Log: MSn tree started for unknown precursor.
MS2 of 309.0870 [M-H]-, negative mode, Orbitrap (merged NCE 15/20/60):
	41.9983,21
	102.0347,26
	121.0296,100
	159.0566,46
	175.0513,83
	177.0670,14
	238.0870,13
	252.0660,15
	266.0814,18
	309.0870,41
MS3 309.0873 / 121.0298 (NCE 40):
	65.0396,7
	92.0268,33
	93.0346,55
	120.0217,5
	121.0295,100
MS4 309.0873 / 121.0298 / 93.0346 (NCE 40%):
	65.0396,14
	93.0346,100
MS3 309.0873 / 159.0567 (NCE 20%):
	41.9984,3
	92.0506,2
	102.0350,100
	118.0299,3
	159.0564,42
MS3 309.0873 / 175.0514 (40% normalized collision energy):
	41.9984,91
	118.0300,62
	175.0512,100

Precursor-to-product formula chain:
C17H13N2O4-, minus C10H8N2O2 gives C7H5O2-, minus CO gives C6H5O-
C17H13N2O4-, minus C8H6O3 gives C9H7N2O-
C17H13N2O4-, minus C8H6O2 gives C9H7N2O2-
formula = C17H14N2O4
class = 1,4-benzodiazepines
np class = Alkaloids / Anthranilic acid alkaloids
smiles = c1ccc2c(c1)C(=O)N(C)C1(OC1c1cccc(O)c1)C(=O)N2
name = (-)-Cyclopenol
main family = Trichocomaceae
